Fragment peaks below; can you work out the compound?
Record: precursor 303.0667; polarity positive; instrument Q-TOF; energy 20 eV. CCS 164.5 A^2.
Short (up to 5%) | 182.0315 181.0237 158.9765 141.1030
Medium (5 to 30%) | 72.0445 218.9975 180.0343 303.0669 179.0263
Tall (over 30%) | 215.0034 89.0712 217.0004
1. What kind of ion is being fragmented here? [M+H]+
2. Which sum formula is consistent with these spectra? C13H16Cl2N2O2
3. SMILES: c1(Cl)c(Cl)ccc2c1OCCCC2NC(=O)N(C)C
